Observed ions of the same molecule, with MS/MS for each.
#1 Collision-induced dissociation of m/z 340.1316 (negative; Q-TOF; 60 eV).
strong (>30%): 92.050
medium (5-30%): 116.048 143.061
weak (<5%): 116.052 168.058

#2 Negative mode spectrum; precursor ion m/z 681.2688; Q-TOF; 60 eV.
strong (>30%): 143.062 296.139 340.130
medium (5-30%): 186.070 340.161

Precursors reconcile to 341.1389 from 340.1316 as [M-H]-; 341.1380 from 681.2688 as [2M-H]-.
Q: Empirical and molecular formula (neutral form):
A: C18H19N3O4
Q: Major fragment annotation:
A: from the [M-H]- precursor, 143.061 C9H7N2-; 116.052 C8H6N-; 92.050 C6H6N-
Q: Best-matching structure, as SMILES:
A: n1(-c2ccccc2)ccc(C(=O)N2CC3COCCC3(C(=O)O)C2)n1
